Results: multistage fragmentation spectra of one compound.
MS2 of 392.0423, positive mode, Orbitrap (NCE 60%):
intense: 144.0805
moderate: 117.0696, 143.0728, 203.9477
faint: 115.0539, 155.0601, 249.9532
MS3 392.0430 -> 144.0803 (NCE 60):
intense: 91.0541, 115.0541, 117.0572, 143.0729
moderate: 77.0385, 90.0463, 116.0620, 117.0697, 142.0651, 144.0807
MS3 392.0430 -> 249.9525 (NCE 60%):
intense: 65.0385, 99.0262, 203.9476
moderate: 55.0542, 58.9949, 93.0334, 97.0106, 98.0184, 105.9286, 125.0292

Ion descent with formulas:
C17H19BrN3OS+ -(C7H9BrN2OS)-> C10H10N+
Q: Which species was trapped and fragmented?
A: [M+H]+
Q: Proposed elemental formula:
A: C17H18BrN3OS
Q: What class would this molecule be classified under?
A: Organoheterocyclic compounds > Indoles and derivatives > Indoles
Q: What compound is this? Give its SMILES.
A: CC(C)c1sc(Br)nc1C(=O)NCCc1c[nH]c2ccccc12
